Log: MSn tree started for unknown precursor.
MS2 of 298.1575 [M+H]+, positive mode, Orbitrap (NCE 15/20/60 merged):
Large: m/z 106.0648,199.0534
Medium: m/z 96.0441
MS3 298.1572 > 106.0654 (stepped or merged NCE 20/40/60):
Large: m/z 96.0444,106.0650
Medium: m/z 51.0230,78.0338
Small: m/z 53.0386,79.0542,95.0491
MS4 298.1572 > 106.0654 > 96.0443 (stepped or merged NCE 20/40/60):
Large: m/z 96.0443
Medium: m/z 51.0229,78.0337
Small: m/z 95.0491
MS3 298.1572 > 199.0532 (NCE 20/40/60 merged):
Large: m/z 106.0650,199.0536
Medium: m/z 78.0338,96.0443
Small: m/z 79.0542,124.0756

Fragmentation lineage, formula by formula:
C14H24N3O2S+ -(C7H16N2O2S)-> C7H8N+
C14H24N3O2S+ -(C6H13N)-> C8H11N2O2S+
Molecular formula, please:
C14H23N3O2S
Can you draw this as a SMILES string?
N(C)(C(C)c1ccccn1)S(=O)(=O)N1CCC(C)CC1
